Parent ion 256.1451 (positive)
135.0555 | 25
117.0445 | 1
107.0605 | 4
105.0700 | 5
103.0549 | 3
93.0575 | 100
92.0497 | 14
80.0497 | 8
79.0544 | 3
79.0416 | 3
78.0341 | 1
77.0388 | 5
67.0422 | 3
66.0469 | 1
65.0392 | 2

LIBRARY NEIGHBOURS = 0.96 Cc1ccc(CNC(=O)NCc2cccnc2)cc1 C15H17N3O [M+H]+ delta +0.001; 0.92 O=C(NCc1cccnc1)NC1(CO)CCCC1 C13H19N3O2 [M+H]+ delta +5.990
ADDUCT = [M+H]+
FORMULA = C15H17N3O
PRECURSOR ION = C15H18N3O+
RDBE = 9
SMILES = c1ccc(C)c(CNC(=O)NCc2cccnc2)c1
INSTRUMENT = Bruker timsTOF Pro 2
COLLISION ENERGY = 60 eV
CCS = 161.0
